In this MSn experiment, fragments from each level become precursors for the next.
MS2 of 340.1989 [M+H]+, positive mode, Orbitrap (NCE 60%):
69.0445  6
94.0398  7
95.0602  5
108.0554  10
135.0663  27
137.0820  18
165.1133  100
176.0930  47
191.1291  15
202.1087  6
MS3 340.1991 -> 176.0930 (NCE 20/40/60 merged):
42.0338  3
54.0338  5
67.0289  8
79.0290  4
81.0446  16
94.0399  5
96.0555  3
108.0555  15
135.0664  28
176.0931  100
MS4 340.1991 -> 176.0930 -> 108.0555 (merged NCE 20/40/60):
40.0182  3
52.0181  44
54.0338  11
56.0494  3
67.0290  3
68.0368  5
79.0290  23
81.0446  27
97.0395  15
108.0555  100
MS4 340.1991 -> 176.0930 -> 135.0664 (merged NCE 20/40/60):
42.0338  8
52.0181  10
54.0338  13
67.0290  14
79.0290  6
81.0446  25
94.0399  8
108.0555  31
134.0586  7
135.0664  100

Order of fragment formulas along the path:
C16H22N9+ -(C8H12N4)-> C8H10N5+ -(C3H4N2)-> C5H6N3+
C16H22N9+ -(C8H12N4)-> C8H10N5+ -(C2H3N)-> C6H7N4+
1. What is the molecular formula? C16H21N9
2. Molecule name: N-ethyl-2-(4-{3-methyl-[1,2,4]triazolo[4,3-a]pyrazin-8-yl}piperazin-1-yl)pyrimidin-4-amine
3. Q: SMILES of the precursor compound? CCNc1ccnc(N2CCN(c3nccn4c(C)nnc34)CC2)n1
